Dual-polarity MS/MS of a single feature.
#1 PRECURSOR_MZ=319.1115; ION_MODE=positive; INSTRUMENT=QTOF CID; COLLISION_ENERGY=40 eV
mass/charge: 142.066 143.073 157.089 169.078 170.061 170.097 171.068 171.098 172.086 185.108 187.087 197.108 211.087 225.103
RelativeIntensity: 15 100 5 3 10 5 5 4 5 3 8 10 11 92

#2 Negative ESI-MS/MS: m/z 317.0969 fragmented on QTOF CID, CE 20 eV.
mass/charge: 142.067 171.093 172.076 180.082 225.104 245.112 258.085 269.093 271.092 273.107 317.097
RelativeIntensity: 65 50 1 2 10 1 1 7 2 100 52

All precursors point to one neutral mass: 318.1042 from 319.1115 as [M+H]+, 318.1042 from 317.0969 as [M-H]-.
formula	C16H18N2O3S
fragments	from the [M+H]+ precursor, 225.103 C14H13N2O+, 211.087 C13H11N2O+, 170.061 C11H8NO+, 143.073 C10H9N+, 142.066 C10H8N+
smiles	CSCCC(NC(=O)c1cc(C)nc2ccccc12)C(=O)O
